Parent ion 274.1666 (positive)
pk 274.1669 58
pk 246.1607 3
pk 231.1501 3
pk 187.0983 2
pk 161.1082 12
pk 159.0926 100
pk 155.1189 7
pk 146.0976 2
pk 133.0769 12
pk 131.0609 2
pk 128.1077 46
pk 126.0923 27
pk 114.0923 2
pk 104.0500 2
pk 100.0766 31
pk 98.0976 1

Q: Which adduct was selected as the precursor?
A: [M+H]+
Q: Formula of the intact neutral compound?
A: C14H19N5O
Q: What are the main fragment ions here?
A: 128.1077 C7H14NO+, 126.0923 C7H12NO+, 100.0766 C5H10NO+
Q: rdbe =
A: 8
Q: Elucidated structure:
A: c1ccc(-n2nnnc2CCCN2CCOCC2)cc1
Q: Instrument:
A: Bruker timsTOF Pro 2
Q: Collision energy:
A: 20 eV
Q: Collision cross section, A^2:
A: 164.0
